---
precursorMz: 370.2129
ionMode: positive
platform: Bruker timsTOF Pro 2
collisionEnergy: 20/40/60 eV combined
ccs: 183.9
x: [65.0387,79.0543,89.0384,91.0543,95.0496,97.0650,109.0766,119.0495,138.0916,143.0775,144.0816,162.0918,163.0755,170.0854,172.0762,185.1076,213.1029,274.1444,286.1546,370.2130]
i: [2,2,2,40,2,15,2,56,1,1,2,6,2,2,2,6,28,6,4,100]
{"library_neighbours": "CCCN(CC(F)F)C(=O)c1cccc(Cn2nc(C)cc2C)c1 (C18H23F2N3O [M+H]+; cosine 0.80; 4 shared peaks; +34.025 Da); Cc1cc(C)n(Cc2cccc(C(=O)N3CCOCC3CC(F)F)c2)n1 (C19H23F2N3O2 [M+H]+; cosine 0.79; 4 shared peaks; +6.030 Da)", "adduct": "[M+H]+", "neutral_mass": "369.2052", "formula": "C21H27N3O3", "rdbe": "10", "name": "4-{3-[(3,5-dimethyl-1H-pyrazol-1-yl)methyl]benzoyl}-1,8-dioxa-4-azaspiro[5.5]undecane", "smiles": "C1CN(C(=O)c2cccc(Cn3nc(C)cc3C)c2)CC2(CCCOC2)O1"}
